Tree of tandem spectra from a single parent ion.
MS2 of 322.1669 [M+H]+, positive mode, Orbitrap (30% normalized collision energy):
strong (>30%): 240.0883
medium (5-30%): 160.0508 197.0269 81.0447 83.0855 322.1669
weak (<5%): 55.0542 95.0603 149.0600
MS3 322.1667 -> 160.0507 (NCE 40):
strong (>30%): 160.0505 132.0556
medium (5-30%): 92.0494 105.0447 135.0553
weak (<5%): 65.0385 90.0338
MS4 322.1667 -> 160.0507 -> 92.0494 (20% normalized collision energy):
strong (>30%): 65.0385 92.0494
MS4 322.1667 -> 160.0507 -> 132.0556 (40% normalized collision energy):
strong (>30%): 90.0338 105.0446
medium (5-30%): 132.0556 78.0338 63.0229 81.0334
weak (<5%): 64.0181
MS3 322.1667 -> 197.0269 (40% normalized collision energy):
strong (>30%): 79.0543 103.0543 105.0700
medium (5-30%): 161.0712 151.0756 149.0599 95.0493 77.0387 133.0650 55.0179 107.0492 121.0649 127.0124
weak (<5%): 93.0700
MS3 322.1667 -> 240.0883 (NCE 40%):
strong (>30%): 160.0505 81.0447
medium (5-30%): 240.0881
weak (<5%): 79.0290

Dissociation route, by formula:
C18H20N5O+ -(C10H14N2)-> C8H6N3O+ -(CO)-> C7H6N3+
C18H20N5O+ -(C6H10)-> C12H10N5O+
Anyone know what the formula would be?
C18H19N5O
Tentative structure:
O=C(Nc1nc2ccccc2n1C1CCCCC1)c1ccncn1
